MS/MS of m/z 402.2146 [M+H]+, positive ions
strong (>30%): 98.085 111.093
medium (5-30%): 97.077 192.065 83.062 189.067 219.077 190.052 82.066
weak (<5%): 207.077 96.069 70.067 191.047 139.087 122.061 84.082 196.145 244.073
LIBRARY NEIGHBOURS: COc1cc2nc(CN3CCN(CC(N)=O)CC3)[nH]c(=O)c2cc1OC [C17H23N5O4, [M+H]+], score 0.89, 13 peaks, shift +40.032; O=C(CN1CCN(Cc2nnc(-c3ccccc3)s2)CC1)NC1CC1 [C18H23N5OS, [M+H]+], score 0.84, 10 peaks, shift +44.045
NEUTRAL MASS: 401.2063
FORMULA: C20H27N5O4
FRAGMENTS: 111.093 C6H11N2+, 98.085 C5H10N2+, 97.077 C5H9N2+
SMILES: C1CC1NC(=O)CN1CCN(Cc2nc3cc(OC)c(OC)cc3c(=O)[nH]2)CC1
INSTRUMENT: Bruker timsTOF Pro 2
COLLISION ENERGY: 60 eV
CCS: 203.8
